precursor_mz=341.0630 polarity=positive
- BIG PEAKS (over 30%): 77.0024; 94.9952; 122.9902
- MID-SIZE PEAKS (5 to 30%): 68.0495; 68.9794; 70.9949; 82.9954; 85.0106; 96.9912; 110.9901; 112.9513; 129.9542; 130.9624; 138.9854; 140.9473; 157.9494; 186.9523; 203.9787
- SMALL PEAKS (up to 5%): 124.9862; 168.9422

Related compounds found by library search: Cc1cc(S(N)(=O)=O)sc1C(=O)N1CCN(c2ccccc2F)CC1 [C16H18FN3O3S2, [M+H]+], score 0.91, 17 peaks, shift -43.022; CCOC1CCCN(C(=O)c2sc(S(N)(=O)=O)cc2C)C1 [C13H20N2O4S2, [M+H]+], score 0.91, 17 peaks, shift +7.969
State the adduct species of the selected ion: [M+H]+
Formula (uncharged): C14H16N2O4S2
Key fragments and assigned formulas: 203.9787 C6H6NO3S2+; 186.9523 C6H3O3S2+; 157.9494 C5H2O2S2+; 140.9473 C5HOS2+; 129.9542 C4H2OS2+; 122.9902 C6H3OS+; 112.9513 C4HS2+; 94.9952 C5H3S+
Tentative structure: CCOc1ccccc1NC(=O)c1sc(S(N)(=O)=O)cc1C
MS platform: Bruker timsTOF Pro 2
Energy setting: 60 eV
CCS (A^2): 176.7
